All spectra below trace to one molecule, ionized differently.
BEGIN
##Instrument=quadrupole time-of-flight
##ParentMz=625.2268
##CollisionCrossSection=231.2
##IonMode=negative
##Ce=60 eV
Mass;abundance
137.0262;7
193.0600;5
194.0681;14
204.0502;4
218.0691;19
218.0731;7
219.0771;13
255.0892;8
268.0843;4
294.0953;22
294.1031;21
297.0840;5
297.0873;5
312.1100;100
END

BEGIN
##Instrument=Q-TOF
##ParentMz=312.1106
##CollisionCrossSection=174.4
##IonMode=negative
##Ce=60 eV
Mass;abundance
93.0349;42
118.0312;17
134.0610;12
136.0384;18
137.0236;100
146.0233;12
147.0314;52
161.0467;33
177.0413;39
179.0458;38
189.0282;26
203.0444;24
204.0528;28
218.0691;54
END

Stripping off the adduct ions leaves 313.1170 from 625.2268 as [2M-H]-, 313.1179 from 312.1106 as [M-H]-.
{"formula": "C15H15N5O3", "fragments": "from the [2M-H]- precursor, 312.1100 C15H14N5O3-; 268.0843 C13H10N5O2-; 218.0691 C9H8N5O2-; 194.0681 C7H8N5O2-", "smiles": "Cn1c(=O)c2c(nc3n2CCN3c2ccccc2O)n(C)c1=O"}
